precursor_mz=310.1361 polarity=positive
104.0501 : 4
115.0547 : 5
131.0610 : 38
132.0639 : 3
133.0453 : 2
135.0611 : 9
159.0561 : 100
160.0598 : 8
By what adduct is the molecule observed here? [M+H]+
Theoretical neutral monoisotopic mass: 309.1277
Formulas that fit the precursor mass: C8H17F2N9S (-2.4 ppm), C18H16FN3O (+3.5 ppm), C13H22F2NO3P (-5.5 ppm); 33 CHNOPSFCl formulas within 10 ppm
State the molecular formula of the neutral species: C18H16FN3O
Label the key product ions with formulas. 159.0561 C9H7N2O+, 135.0611 C9H8F+, 115.0547 C9H7+
Note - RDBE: 12
Annotated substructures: amide; benzene ring; imidazole; aryl fluoride
Resolved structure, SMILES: Cc1nc2c(C(=O)NC3CC3c3ccc(F)cc3)cccc2[nH]1
Instrument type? Bruker timsTOF Pro 2
Energy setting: 40 eV
